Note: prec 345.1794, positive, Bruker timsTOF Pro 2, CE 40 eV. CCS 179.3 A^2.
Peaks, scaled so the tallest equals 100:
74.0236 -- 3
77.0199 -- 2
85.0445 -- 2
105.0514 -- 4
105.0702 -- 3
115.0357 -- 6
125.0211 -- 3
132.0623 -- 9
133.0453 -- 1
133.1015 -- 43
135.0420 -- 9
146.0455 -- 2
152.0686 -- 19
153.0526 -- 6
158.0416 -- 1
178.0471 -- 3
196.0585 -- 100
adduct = [M+H]+
formula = C17H23F3N2O2
smiles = Cc1cc(C)c(CNC(=O)N2CCC(O)(C(F)(F)F)CC2)c(C)c1
